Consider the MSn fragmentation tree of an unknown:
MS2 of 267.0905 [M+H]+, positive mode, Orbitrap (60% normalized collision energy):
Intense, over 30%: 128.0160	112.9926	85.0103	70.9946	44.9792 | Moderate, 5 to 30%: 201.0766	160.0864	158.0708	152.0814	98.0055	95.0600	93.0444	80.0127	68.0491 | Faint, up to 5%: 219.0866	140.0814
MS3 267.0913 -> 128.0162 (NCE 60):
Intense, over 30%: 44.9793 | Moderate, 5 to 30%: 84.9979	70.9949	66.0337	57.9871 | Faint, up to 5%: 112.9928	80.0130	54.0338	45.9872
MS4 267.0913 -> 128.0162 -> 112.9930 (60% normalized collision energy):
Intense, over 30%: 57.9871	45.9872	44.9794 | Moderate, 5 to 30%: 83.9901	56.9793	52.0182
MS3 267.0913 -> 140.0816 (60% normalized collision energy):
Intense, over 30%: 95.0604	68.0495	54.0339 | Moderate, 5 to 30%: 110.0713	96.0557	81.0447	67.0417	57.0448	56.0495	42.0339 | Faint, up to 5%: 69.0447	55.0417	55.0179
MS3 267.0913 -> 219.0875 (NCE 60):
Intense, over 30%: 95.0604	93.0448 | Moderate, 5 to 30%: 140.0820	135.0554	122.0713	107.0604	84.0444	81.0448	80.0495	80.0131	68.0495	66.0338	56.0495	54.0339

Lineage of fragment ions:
C11H15N4O2S+ -(C6H9N3O)-> C5H6NOS+ -(CH3)-> C4H3NOS+
C11H15N4O2S+ -(C5H5NOS)-> C6H10N3O+
C11H15N4O2S+ -(CH4S)-> C10H11N4O2+
1. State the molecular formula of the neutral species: C11H14N4O2S
2. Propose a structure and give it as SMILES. COc1cc(CN(C)c2nccc(CO)n2)sn1
